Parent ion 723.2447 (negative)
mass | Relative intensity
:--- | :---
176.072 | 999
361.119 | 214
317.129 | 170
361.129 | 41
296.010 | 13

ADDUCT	[2M-H]-
FORMULA	C21H18N2O4
RDBE	14
GROUPS	carboxylic acid, amide, benzene ring
SMILES	O=C(O)C1Cc2ccccc2CN1C(=O)Cc1coc(-c2ccccc2)n1
INSTRUMENT	Bruker timsTOF Pro 2
COLLISION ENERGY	40 eV
CCS	261.8
